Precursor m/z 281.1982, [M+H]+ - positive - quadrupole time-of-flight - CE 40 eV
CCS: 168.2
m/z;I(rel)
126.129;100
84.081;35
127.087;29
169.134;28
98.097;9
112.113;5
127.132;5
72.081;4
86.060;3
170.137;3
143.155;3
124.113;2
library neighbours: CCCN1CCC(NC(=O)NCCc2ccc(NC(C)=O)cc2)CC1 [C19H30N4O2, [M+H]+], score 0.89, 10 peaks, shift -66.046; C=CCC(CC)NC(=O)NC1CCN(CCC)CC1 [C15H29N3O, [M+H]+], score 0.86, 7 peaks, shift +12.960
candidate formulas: C11H25FN4O3 (-0.5 ppm), C13H29ClN2O2 (-3.0 ppm), C14H24N4O2 (+3.6 ppm), C11H28N4O2S (-8.5 ppm), C9H22F2N8 (-9.4 ppm); 8 CHNOPSFCl formulas within 10 ppm
formula: C14H24N4O2
fragments: 169.134 C9H17N2O+, 127.087 C6H11N2O+, 126.129 C8H16N+, 98.097 C6H12N+, 84.081 C5H10N+
smiles: C1CC(CNC(=O)Nc2c(C)noc2C)N(CCC)C1
